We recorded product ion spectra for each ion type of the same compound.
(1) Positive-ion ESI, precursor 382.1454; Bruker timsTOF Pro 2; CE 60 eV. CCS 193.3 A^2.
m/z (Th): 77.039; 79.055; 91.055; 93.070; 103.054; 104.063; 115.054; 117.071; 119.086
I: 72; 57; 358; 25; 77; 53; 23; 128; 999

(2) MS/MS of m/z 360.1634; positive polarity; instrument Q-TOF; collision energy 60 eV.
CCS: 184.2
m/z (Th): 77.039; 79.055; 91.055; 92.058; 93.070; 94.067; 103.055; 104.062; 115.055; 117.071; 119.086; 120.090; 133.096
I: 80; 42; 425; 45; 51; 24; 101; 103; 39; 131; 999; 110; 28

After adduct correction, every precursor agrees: 359.1562 from 382.1454 as [M+Na]+; 359.1561 from 360.1634 as [M+H]+.
FORMULA: C20H25NO3S
FRAGMENTS: from the [M+Na]+ precursor, 119.086 C9H11+, 117.071 C9H9+, 103.054 C8H7+, 91.055 C7H7+, 77.039 C6H5+
SMILES: C(c1cc(C)ccc1C)S(=O)(=O)CC(=O)Nc1cccc(C(C)C)c1
NAME: 2-[(2,5-dimethylphenyl)methanesulfonyl]-N-[3-(propan-2-yl)phenyl]acetamide
